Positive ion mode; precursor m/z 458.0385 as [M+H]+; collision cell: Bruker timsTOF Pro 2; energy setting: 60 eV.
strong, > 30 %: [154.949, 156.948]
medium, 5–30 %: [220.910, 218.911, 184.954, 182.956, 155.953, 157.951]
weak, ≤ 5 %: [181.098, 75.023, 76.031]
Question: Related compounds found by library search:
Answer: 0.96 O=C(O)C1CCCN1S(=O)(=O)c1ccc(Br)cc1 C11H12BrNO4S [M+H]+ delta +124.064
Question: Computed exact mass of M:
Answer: 457.0307
Question: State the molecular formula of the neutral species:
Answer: C17H20BrN3O5S
Question: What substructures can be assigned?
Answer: amide; imide; sulfonamide; benzene ring; pyrrolidine; aryl bromide
Question: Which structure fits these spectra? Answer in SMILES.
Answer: CN(CC(=O)N1CC2(C)C(=O)NC(=O)C2(C)C1)S(=O)(=O)c1ccc(Br)cc1
